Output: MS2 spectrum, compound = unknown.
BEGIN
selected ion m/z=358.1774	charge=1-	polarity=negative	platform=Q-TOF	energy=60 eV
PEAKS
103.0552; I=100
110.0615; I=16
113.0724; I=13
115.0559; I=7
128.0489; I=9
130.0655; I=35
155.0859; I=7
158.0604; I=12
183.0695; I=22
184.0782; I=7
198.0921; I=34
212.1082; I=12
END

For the [M-H]- case the neutral comes to 358.1774 + 1.0073 = 359.1847 Da.
Searched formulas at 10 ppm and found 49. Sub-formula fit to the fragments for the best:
C19H25N3O4 +0.5 ppm, 100%
C13H26N7O3P +3.3 ppm, 97%
C12H22FN9O3 +4.8 ppm, 100%
Parsimony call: C19H25N3O4 (+0.5 ppm, RDBE 9) beats C12H22FN9O3, which covers the fragments equally but needs more heteroatom kinds.
Annotated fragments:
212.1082 C14H14NO-, loss of C5H10N2O3
198.0921 C13H12NO-, loss of C6H12N2O3
183.0695 C12H9NO-, loss of C7H15N2O3
158.0604 C10H8NO-, loss of C9H16N2O3
130.0655 C9H8N-, loss of C10H16N2O4
115.0559 C9H7-, loss of C10H17N3O4
113.0724 C5H9N2O-, loss of C14H15NO3
110.0615 C6H8NO-, loss of C13H16N2O3
103.0552 C8H7-, loss of C11H17N3O4
The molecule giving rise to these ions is C1c2c(cccc2C(=O)O)CCN1C(=O)C1CCN(C(=O)N(C)C)CC1 (C19H25N3O4).
